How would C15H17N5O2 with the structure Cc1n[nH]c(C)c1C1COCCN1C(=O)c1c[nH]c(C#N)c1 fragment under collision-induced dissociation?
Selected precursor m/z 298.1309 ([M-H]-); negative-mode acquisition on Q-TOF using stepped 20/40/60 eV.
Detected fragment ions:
90.023 (rel. 8) [C5H2N2-]; 91.031 (rel. 8) [C5H3N2-]; 95.062 (rel. 6) [C5H7N2-]; 116.025 (rel. 31) [C6H2N3-]; 118.017 (rel. 2); 130.041 (rel. 34) [C7H4N3-]; 160.052 (rel. 69) [C8H6N3O-]; 202.062 (rel. 7) [C10H8N3O2-]; 298.132 (rel. 100) [C15H16N5O2-]
CCS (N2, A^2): 172.4
